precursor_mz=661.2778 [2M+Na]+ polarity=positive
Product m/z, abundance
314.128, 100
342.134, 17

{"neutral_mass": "319.1445", "formula": "C15H18FN5O2", "instrument": "Bruker timsTOF Pro 2", "collision_energy": "40 eV", "ccs": "248.9"}
